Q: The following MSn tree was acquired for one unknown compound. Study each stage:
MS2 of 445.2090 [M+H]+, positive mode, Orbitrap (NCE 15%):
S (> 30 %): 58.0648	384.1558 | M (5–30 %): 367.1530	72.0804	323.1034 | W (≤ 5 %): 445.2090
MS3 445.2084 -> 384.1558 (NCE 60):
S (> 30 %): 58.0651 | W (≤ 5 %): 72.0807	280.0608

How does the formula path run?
C22H29N4O6+ -(C2H7NO)-> C20H22N3O5+
{"formula": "C22H28N4O6", "smiles": "C[N+](C)([O-])CCNc1ccc(NCC[N+](C)(C)[O-])c2c1C(=O)c1c(O)ccc(O)c1C2=O", "name": "Banoxantrone"}
